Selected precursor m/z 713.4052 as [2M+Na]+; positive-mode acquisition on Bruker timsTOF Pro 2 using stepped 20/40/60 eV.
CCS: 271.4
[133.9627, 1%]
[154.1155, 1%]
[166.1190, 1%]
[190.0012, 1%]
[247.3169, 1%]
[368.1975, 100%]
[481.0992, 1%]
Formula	C16H31N3O3S
Precursor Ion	C32H62N6NaO6S2+
Smiles	CC(C)=CCN1CCC(NC(=O)N(C)C(C)CS(C)(=O)=O)CC1
